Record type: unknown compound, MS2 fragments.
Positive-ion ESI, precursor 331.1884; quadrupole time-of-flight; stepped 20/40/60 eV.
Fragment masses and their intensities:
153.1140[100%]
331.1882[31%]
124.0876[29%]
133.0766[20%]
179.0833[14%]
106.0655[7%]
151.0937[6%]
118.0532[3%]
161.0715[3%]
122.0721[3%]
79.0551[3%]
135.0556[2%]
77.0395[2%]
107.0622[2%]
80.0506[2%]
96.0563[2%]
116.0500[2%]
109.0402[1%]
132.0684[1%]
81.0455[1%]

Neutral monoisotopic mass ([M+H]+): 331.1884 - 1.0073 = 330.1811 Da
With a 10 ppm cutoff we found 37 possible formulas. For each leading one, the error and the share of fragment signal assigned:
C13H23FN6O3 -1.3 ppm, 98%
C16H22N6O2 +2.1 ppm, 99%
C13H26N6O2S -8.1 ppm, 96%
Tied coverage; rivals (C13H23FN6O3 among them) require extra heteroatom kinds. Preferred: C16H22N6O2, +2.1 ppm, RDBE 9.
Fragment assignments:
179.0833 C9H11N2O2+, loss of C7H12N4
161.0715 C9H9N2O+, loss of C7H14N4O
153.1140 C7H13N4+, loss of C9H10N2O2
133.0766 C8H9N2+, loss of C8H14N4O2
124.0876 C6H10N3+, loss of C10H13N3O2
118.0532 C7H6N2+, loss of C9H17N4O2
106.0655 C7H8N+, loss of C9H15N5O2
Candidate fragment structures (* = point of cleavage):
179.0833 *C(=O)c1c[nH]nc1C1CCOCC1
153.1140 *N1CCC(c2n[nH]c(C)n2)C1
Here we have 5-methyl-3-{1-[3-(oxan-4-yl)-1H-pyrazole-4-carbonyl]pyrrolidin-3-yl}-1H-1,2,4-triazole, C16H22N6O2, whose SMILES is Cc1nc(C2CCN(C(=O)c3c[nH]nc3C3CCOCC3)C2)n[nH]1.
